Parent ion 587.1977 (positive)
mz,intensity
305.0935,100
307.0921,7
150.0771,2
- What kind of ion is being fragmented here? [2M+Na]+
- Uncharged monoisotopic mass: 282.1038
- What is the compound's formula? C13H18N2O3S
- Instrument: Bruker timsTOF Pro 2
- Collision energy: stepped 20/40/60 eV
- CCS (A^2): 230.1
